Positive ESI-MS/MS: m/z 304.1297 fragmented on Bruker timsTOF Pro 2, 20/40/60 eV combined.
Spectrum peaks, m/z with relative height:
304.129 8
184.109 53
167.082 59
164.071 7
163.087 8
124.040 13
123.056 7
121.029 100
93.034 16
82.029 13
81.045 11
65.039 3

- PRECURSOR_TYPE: [M+H]+
- Anyone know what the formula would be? C15H17N3O4
- Structure, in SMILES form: Cc1noc(C)c1C(=O)NCCNC(=O)c1ccccc1O
- Name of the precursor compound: N-{2-[(3,5-dimethyl-1,2-oxazol-4-yl)formamido]ethyl}-2-hydroxybenzamide
